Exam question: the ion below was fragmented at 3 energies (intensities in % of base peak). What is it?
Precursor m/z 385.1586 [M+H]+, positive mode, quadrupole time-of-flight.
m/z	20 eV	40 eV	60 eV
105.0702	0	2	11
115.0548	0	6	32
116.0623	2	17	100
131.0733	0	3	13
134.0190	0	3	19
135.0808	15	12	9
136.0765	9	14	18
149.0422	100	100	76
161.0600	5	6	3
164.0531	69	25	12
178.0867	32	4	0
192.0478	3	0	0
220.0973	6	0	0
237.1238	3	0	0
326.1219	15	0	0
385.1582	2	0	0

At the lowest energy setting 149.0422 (C9H9S+) is the base peak; at the highest, 116.0623 (C9H8+) is.
FRAGMENTS	326.1219 C19H20NO2S+, 178.0867 C10H12NO2+, 164.0531 C9H10NS+, 149.0422 C9H9S+, 136.0765 C8H10NO+, 135.0808 C9H11O+, 134.0190 C8H6S+, 131.0733 C9H9N+
FORMULA	C21H24N2O3S
SMILES	COc1ccc(C(CC(=O)NC2CCSc3ccccc32)NC(C)=O)cc1
NAME	N-(3,4-dihydro-2H-1-benzothiopyran-4-yl)-3-acetamido-3-(4-methoxyphenyl)propanamide
